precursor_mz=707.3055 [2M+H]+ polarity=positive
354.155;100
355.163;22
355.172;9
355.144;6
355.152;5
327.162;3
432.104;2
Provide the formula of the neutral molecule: C18H19N5O3. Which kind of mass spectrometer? Bruker timsTOF Pro 2. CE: 20 eV. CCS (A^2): 259.8.
